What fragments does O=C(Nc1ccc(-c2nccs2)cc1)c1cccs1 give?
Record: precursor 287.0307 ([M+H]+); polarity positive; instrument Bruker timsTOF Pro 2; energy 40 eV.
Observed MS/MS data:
strong (>30%): 110.9904
medium (5-30%): 175.0329 176.0403 177.0484 178.0324 203.0278 287.0315
weak (<5%): 82.9953 149.0298 150.0375
